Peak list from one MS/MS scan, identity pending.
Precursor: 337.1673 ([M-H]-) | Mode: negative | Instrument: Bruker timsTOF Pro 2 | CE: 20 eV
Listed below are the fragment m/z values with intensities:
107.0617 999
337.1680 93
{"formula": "C19H22N4O2", "rdbe": "11", "groups": "lactam; urea; benzene ring; pyridine", "smiles": "c1ccc(CN2CC(CNC(=O)Nc3ccncc3C)CC2=O)cc1"}
